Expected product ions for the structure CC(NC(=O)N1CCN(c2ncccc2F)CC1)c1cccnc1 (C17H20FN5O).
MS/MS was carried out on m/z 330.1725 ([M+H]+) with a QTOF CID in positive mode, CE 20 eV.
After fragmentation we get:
minor, 0-5%: [149.072 [C8H9N2O+]]
moderate, 5-30%: [106.066,139.068 [C7H8FN2+],208.089 [C10H11FN3O+],330.174 [C17H21FN5O+]]
major, 30-100%: [182.109 [C9H13FN3+]]
Ion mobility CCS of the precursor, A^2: 172.2
